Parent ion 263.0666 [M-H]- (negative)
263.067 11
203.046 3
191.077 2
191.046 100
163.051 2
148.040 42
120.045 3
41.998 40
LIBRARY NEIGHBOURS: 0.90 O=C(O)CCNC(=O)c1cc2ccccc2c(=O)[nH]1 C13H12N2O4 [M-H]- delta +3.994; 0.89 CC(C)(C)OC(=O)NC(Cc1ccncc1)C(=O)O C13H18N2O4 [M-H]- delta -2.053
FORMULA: C12H12N2O5
FRAGMENTS: 191.046 C9H7N2O3-, 148.040 C8H6NO2-, 41.998 CNO-
SMILES: O=C(O)CCNC(=O)c1ccc2c(c1)OCC(=O)N2
INSTRUMENT: Orbitrap ID-X
COLLISION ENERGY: 30% (normalized)
